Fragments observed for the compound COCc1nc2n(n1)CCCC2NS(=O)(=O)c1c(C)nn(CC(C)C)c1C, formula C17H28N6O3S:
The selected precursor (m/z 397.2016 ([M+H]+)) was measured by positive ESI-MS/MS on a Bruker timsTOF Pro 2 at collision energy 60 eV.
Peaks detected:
159.023 ... 100 | 136.087 ... 77 | 134.072 ... 50 | 95.061 ... 39 | 68.050 ... 33 | 150.090 ... 25 | 151.097 ... 22 | 215.085 ... 22 | 82.040 ... 22 | 166.098 ... 22 | 213.045 ... 21 | 109.077 ... 20 | 149.083 ... 18 | 151.124 ... 18 | 141.012 ... 18 | 111.056 ... 16
Collision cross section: 197.4
